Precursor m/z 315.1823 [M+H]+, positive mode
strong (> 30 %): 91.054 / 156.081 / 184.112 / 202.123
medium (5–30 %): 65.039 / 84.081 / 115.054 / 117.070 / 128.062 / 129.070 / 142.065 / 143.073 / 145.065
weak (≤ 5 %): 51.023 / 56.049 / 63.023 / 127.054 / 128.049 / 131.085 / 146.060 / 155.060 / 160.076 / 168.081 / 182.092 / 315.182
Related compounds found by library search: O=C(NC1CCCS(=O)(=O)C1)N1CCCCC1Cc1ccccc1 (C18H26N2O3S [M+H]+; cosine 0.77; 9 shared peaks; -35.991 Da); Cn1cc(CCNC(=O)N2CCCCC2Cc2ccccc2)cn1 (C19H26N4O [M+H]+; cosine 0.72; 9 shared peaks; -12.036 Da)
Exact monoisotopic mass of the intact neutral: 314.1743
State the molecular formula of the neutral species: C17H22N4O2
Annotated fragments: 202.123 C13H16NO+; 184.112 C13H14N+; 91.054 C7H7+
Any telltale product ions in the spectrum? 91.054 = benzyl/tropylium, 84.081 = tetrahydropyridinium (piperidine type)
Suggested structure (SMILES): c1(CNC(=O)N2CCCCC2Cc2ccccc2)nc(C)no1
Which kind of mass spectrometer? Orbitrap ID-X, MSn scans merged into one pseudo-MS2
Energy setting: NCE 15/20/30/40/60 merged
